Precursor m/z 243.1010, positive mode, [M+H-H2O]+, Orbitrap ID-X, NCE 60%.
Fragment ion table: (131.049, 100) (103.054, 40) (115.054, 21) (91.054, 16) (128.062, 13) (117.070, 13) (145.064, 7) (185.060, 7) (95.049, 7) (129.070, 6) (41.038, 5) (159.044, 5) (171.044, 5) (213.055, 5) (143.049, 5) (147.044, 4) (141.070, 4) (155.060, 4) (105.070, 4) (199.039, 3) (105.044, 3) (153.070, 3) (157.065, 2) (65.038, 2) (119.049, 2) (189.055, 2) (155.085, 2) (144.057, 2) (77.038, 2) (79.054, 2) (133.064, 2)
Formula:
C15H16O4
Structural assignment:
COc1ccc2ccc(=O)oc2c1CC=C(C)CO
What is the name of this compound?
Micromarin F
List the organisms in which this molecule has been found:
Micromelum minutum
